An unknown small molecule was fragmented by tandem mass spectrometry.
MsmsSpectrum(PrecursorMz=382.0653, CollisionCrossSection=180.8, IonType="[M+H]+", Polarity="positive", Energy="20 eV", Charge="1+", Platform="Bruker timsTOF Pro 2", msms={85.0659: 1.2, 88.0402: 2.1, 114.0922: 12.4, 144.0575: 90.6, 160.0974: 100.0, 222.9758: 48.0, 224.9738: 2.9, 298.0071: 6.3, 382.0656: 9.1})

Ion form [M+H]+; neutral M computed as 382.0653 - 1.0073 = 381.0580.
Allowing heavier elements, C17H20BrNO4 fits at +1.2 ppm (RDBE 8).
Fragments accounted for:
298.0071 C12H13BrNO3+, loss of C5H8O
222.9758 C10H8BrO+, loss of C7H13NO3
160.0974 C7H14NO3+, loss of C10H7BrO
144.0575 C10H8O+, loss of C7H13BrNO3
114.0922 C6H12NO+, loss of C11H9BrO3
Explained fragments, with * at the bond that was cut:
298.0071 *N(CC(=O)O)C(=O)C1CC1c1cccc(Br)c1
222.9758 *C(=O)C1CC1c1cccc(Br)c1
160.0974 *N(CC(=O)O)C1CCOCC1
144.0575 *C(=O)C1CC1c1cccc(*)c1
This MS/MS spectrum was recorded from O=C(O)CN(C(=O)C1CC1c1cccc(Br)c1)C1CCOCC1, which has the formula C17H20BrNO4.
